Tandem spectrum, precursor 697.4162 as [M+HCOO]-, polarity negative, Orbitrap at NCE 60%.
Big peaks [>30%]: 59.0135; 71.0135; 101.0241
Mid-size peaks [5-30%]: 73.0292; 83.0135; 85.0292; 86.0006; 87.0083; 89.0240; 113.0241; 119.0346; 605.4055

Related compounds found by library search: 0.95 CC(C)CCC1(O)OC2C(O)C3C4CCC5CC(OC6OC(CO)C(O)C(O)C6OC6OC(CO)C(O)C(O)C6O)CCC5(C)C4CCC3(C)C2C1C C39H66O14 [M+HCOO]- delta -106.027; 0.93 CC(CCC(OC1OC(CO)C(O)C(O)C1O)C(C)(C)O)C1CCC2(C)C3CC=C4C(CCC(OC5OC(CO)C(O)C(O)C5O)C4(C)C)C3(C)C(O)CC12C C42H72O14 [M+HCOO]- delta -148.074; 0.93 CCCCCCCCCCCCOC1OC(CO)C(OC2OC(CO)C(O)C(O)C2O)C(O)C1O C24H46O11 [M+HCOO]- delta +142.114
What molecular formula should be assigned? C36H60O10
Can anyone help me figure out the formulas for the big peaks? 101.0241 C4H5O3-, 89.0240 C3H5O3-, 85.0292 C4H5O2-, 71.0135 C3H3O2-, 59.0135 C2H3O2-
In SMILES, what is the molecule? CC(O)(C(=O)O)C1CCC2(C)C1CCC1(C)C2CCC2C3(C)CCC(O)C(C)(COC4OC(CO)C(O)C(O)C4O)C3CCC21C
Can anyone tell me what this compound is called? Fumihopaside A
What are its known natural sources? Aspergillus fumigatus
